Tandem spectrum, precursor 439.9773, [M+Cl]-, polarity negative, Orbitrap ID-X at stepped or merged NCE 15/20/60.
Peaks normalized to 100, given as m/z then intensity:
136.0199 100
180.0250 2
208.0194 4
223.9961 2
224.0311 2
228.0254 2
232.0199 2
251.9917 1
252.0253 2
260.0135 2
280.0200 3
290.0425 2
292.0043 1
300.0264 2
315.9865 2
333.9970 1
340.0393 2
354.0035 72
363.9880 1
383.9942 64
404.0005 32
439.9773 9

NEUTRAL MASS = 405.0094
FRAGMENTS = 404.0005 C16H7F5NO4S-, 383.9942 C16H6F4NO4S-, 136.0199 C7H3FNO-
FORMULA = C16H8F5NO4S
CLASS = Organic oxygen compounds > Organooxygen compounds > Ethers
NAME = HIF-2alpha-IN-1
SMILES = N#Cc1cc(F)cc(Oc2ccc3c(c2C(F)F)C(O)C(F)(F)S3(=O)=O)c1
